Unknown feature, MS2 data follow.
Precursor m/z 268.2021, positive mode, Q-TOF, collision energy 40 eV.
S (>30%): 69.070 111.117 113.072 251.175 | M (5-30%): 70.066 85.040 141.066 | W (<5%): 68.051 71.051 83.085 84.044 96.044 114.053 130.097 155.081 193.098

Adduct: [M+H]+
Formula: C14H25N3O2
Groups: amide; urea; pyrrolidine
Smiles: CC1(C(=O)NC2CCN(C(N)=O)C2)CCCCCC1
